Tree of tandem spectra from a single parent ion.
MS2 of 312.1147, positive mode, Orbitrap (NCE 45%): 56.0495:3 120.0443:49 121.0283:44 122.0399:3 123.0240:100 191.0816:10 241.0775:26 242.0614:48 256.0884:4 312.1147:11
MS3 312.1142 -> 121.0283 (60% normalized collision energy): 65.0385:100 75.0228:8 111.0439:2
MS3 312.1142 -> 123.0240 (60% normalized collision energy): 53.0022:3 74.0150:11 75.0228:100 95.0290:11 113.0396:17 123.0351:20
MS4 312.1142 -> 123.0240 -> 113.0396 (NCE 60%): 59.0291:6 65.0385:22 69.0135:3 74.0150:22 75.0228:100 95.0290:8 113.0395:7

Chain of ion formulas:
C17H15FN3O2+ -(C10H11N3O)-> C7H4FO+
Question: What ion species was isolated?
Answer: [M+H]+
Question: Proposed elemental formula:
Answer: C17H14FN3O2
Question: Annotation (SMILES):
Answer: CCc1nnc(-c2ccc(NC(=O)c3ccc(F)cc3)cc2)o1
